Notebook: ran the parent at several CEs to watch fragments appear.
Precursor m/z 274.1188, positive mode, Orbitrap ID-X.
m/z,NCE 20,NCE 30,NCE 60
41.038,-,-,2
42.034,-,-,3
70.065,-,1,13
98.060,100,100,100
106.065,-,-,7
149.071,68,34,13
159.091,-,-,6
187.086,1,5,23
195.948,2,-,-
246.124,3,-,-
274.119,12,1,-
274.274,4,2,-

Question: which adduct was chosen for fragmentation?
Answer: [M+H]+
Question: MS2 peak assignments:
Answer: 187.086 C11H11N2O+, 149.071 C8H9N2O+, 98.060 C5H8NO+, 70.065 C4H8N+
Question: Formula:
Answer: C14H15N3O3
Question: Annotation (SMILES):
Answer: CN1C(=O)CCC(N2Cc3c(N)cccc3C2=O)C1=O
